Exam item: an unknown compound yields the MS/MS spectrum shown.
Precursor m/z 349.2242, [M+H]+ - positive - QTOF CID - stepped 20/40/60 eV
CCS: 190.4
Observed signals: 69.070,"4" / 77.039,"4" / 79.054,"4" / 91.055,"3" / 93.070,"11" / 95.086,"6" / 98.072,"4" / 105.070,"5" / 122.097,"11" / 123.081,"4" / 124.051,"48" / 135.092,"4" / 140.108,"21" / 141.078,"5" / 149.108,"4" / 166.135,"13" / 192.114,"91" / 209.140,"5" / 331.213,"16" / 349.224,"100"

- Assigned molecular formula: C18H28N4O3
- Anyone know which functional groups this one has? alcohol; urea; pyrazole
- Proposed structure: Cn1cc(NC(=O)NCC2CC3CC2C(O)C3O)c(C2CCCC2)n1
